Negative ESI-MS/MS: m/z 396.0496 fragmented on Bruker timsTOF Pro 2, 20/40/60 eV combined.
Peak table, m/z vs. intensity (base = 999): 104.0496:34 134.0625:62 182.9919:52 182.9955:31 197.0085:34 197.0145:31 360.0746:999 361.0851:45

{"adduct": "[M+Cl]-", "neutral_mass": "361.0805", "precursor_ion": "C15H15Cl2F3N3O2-", "fragments": "360.0746 C15H14ClF3N3O2-, 197.0085 C6H5ClF3N2-, 104.0496 C7H6N-", "formula": "C15H15ClF3N3O2", "groups": "amide; alcohol; benzene ring; pyrazole; trifluoromethyl; aryl chloride", "name": "2-[4-chloro-5-methyl-3-(trifluoromethyl)-1H-pyrazol-1-yl]-N-{[2-(hydroxymethyl)phenyl]methyl}acetamide", "smiles": "Cc1c(Cl)c(C(F)(F)F)nn1CC(=O)NCc1ccccc1CO"}
